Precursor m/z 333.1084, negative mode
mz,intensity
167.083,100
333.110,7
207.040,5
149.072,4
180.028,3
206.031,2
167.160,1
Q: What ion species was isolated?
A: [M-H]-
Q: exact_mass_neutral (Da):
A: 334.1151
Q: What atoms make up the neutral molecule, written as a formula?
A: C17H19FN2O2S
Q: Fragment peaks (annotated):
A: 207.040 C10H8FN2S-
Q: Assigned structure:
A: Cc1sc(NC(=O)C2CCC(O)CC2)nc1-c1ccc(F)cc1
Q: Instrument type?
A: Bruker timsTOF Pro 2
Q: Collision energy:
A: 40 eV
Q: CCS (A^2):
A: 186.5
